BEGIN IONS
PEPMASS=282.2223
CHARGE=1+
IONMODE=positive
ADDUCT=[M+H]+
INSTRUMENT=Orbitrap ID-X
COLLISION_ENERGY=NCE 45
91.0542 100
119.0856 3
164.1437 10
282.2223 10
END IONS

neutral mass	281.2143
formula	C20H27N
rdbe	8
class	Benzene and substituted derivatives / Phenylpropylamines
smiles	c1ccc(CCCN(CC)CCCc2ccccc2)cc1
name	Alverine
